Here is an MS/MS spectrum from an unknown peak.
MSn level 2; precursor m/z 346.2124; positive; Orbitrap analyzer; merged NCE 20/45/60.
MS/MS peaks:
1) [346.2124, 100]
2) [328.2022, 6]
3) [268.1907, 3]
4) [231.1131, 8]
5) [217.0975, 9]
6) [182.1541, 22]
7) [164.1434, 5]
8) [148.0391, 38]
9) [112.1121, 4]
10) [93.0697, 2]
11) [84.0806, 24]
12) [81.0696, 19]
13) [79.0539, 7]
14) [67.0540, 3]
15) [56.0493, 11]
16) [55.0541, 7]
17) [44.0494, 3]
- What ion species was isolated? [M+H]+
- Annotated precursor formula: C19H28N3O3+
- Exercise: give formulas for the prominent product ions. 182.1541 C11H20NO+, 148.0391 C8H6NO2+, 84.0806 C5H10N+, 81.0696 C6H9+, 56.0493 C3H6N+
- What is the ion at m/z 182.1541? C11H20NO+
- Assigned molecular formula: C19H27N3O3
- SMILES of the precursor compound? N(C(=O)c1cccc(C(N)=O)c1)C1CCN(C2CCCCC2O)CC1
